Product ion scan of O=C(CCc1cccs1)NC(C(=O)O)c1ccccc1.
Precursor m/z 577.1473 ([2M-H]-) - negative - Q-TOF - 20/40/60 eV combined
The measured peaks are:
109.0101	9
111.0286	36
172.0763	16
244.0808	100
288.0710	32
